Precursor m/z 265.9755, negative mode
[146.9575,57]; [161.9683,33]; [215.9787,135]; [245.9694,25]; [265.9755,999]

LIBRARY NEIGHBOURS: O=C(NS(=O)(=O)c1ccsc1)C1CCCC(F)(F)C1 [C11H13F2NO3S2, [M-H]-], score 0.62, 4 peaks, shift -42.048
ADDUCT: [M-H]-
FORMULA: C8H7F2NO3S2
SMILES: O=C(NS(=O)(=O)c1cccs1)C1CC1(F)F
INSTRUMENT: Orbitrap ID-X
COLLISION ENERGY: NCE 20%
